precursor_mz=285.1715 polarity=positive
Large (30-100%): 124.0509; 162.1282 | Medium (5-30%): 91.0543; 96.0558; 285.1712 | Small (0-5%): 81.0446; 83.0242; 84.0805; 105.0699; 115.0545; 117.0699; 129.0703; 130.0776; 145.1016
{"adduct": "[M+H]+", "formula": "C16H20N4O", "fragments": "162.1282 C11H16N+; 124.0509 C5H6N3O+; 91.0543 C7H7+", "smiles": "Cn1nccc1NC(=O)N1CCC(c2ccccc2)CC1", "instrument": "Bruker timsTOF Pro 2", "collision_energy": "stepped 20/40/60 eV", "ccs": "177.4"}
